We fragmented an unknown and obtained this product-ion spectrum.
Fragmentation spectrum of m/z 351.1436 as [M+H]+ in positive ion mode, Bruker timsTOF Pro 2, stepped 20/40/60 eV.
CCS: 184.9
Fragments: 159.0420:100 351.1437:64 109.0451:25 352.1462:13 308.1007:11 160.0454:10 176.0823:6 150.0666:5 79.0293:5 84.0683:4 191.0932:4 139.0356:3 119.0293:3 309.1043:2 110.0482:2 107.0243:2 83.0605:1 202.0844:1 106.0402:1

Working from [M+H]+: M = 351.1436 - 1.0073 = 350.1363 Da.
formula_candidates=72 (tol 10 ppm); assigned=C17H17F3N4O; error=+2.5 ppm; rdbe=10
Taking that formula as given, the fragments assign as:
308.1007 C15H13F3N3O+, loss of C2H5N
176.0823 C9H10N3O+, loss of C8H8F3N
159.0420 C8H6F3+, loss of C9H12N4O
150.0666 C7H8N3O+, loss of C10H10F3N
109.0451 C7H6F+, loss of C10H12F2N4O
84.0683 C4H8N2+, loss of C13H10F3N2O
79.0293 C4H3N2+, loss of C13H15F3N2O
Suggested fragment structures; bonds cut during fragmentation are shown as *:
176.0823 *CCN(CC*)C(=O)c1cnccn1
159.0420 *Cc1ccc(C(F)(F)F)cc1
84.0683 *N1CCN(*)CC1
79.0293 *c1cnccn1
Match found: C17H17F3N4O / c1cncc(C(=O)N2CCN(Cc3ccc(C(F)(F)F)cc3)CC2)n1
